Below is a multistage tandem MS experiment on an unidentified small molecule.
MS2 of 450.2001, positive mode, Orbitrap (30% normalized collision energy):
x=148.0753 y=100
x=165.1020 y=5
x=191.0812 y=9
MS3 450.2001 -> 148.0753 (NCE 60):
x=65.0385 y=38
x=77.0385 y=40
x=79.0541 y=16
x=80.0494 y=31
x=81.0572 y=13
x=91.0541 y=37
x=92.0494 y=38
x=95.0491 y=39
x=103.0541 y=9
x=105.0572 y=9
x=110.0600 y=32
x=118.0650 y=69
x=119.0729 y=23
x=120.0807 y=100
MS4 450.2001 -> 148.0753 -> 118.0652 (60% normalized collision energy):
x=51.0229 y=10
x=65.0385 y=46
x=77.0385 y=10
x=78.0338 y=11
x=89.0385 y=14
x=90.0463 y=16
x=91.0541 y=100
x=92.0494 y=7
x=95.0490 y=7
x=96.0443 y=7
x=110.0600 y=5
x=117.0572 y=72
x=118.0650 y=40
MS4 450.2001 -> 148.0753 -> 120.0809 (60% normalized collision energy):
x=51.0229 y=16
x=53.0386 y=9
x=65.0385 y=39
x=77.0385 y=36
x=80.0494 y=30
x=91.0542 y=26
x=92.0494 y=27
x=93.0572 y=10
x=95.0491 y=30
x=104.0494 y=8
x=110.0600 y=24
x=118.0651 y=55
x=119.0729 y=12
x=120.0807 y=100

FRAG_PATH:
C23H27F3N3O3+ -(C14H17F3N2O2)-> C9H10NO+ -(CH2O)-> C8H8N+
C23H27F3N3O3+ -(C14H17F3N2O2)-> C9H10NO+ -(CO)-> C8H10N+
Selected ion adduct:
[M+H]+
Neutral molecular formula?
C23H26F3N3O3
Inferred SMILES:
C(NC(=O)NCc1cc2c([nH]c1=O)CCC2)(c1cccc(C(F)(F)F)c1)C1CCOCC1
